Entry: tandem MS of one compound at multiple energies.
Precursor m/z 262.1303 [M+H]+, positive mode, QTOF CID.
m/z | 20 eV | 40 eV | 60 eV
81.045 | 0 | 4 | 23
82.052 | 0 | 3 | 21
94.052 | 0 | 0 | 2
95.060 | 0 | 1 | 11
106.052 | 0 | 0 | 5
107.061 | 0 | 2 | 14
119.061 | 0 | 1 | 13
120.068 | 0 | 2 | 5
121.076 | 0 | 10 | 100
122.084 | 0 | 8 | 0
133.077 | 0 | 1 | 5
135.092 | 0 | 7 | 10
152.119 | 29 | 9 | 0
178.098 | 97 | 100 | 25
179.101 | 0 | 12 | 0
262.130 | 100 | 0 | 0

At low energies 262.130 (C12H16N5O2+) dominates the spectrum; 121.076 (C7H9N2+) does so at high energies.
1. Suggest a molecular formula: C12H15N5O2
2. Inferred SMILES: O=C(NCC1CCc2nccn2C1)Nc1ccon1
